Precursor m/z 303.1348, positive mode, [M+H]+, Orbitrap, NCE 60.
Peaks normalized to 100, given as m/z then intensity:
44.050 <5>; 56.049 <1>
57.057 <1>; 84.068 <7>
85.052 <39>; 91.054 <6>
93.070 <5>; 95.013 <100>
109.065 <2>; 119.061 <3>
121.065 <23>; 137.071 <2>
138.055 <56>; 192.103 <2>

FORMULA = C16H18N2O4
SMILES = Cc1ccc(OCC(=O)NCCNC(=O)c2ccco2)cc1
